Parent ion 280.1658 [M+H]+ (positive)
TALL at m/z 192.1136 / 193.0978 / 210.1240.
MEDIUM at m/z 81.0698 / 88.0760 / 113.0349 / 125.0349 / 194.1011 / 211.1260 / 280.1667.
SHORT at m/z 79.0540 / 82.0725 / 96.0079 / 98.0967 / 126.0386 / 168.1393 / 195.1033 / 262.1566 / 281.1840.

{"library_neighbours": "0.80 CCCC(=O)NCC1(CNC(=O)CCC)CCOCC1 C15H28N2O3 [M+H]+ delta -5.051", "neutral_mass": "279.1583", "formula": "C14H21N3O3", "groups": "amide", "smiles": "CCCC(=O)NC1(CNC(=O)c2ccon2)CCCC1", "instrument": "Bruker timsTOF Pro 2", "collision_energy": "20 eV", "ccs": "165.2"}
